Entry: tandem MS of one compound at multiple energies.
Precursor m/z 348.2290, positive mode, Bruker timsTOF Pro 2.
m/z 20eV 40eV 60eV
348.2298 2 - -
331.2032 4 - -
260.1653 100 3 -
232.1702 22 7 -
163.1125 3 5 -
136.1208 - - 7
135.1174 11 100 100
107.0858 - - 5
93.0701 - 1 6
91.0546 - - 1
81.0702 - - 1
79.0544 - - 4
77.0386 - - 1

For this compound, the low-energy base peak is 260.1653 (C16H22NO2+) and the high-energy base peak is 135.1174 (C10H15+).
What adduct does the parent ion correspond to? [M+H]+
Which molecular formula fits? C19H29N3O3
Identify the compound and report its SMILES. CC(NC(=O)C1CCCN1C(=O)C12CC3CC(CC(C3)C1)C2)C(N)=O
